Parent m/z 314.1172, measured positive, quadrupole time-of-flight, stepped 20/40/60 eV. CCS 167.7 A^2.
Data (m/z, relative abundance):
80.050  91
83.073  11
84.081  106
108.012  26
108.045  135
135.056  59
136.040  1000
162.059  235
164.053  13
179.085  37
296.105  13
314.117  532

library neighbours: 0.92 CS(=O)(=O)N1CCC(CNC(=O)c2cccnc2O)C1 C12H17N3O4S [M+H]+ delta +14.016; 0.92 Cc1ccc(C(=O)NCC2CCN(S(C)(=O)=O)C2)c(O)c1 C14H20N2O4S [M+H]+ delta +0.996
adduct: [M+H]+
formula: C13H19N3O4S
fragments: 162.059 C6H12NO2S+; 136.040 C7H6NO2+; 108.045 C6H6NO+
groups: amide; sulfonamide; pyridine; piperidine
smiles: Cc1ccc(C(=O)NC2CCCN(S(C)(=O)=O)C2)c(=O)[nH]1
